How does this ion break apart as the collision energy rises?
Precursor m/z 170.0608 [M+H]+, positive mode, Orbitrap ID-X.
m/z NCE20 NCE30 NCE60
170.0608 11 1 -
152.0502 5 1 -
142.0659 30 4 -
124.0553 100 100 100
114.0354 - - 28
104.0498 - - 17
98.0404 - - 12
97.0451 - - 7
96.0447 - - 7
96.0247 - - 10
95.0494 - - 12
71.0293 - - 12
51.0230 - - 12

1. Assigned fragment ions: 142.0659 C7H9FNO+, 124.0553 C7H7FN+, 104.0498 C7H6N+, 98.0404 C5H5FN+
2. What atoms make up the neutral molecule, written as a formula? C8H8FNO2
3. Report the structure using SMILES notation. C(=O)(O)C(C)c1ncccc1F
